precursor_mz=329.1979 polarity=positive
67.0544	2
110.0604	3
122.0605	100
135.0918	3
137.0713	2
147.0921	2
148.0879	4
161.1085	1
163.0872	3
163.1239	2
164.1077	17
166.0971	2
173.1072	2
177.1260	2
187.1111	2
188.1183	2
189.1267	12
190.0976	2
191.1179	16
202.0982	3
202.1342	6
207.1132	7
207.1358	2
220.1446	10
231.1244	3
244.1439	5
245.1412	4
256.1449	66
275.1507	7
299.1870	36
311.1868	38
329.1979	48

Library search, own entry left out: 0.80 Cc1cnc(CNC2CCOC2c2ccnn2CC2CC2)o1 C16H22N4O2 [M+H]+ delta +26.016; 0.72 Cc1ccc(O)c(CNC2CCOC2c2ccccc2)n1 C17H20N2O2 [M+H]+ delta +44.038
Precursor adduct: [M+H]+
Candidate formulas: C11H24N10S (0.0 ppm), C18H24N4O2 (+2.1 ppm), C12H29ClN4O4 (+8.8 ppm); 29 CHNOPSFCl formulas within 10 ppm
Molecular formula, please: C18H24N4O2
Q: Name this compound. (2S,3S)-N-[(5-cyclopropyl-1,3-oxazol-2-yl)methyl]-2-[1-(cyclopropylmethyl)-1H-pyrazol-5-yl]oxolan-3-amine
Structure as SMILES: c1cc(C2OCCC2NCc2ncc(C3CC3)o2)n(CC2CC2)n1
Instrument: Bruker timsTOF Pro 2
CE: 20 eV
CCS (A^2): 180.2
